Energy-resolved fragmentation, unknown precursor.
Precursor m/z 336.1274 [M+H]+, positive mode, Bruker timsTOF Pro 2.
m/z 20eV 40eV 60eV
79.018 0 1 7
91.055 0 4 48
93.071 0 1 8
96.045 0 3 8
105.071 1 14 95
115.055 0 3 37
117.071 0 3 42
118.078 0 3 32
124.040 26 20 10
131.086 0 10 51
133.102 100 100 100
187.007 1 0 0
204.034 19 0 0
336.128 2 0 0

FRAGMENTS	204.034 C7H10NO4S+, 133.102 C10H13+, 131.086 C10H11+, 124.040 C6H6NO2+, 118.078 C9H10+, 117.071 C9H9+, 115.055 C9H7+, 105.071 C8H9+
FORMULA	C17H21NO4S
SMILES	c1c(C)cc(C)cc1C(C)NC(=O)c1ccc(CS(C)(=O)=O)o1
NAME	N-[1-(3,5-dimethylphenyl)ethyl]-5-(methanesulfonylmethyl)furan-2-carboxamide
